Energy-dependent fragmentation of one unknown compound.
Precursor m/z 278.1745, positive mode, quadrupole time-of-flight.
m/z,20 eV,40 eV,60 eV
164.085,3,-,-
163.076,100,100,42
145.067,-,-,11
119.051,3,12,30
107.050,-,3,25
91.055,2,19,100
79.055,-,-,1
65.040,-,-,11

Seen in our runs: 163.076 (C10H11O2+) tops the low-energy scan, 91.055 (C7H7+) tops the high-energy scan.
Adduct: [M+H]+
Fragments: 163.076 C10H11O2+; 145.067 C10H9O+; 119.051 C8H7O+; 107.050 C7H7O+; 91.055 C7H7+; 65.040 C5H5+
Formula: C16H23NO3
Smiles: CC(NC1CCC(O)CC1)c1ccc2c(c1)OCCO2
